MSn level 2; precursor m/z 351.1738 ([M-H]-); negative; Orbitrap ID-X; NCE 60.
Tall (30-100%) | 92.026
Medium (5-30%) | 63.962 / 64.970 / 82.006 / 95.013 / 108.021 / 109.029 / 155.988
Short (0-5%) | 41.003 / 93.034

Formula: C18H28N2O3S
Smiles: CC1CCN(CCC2CCCN2S(=O)(=O)c2cccc(O)c2)CC1
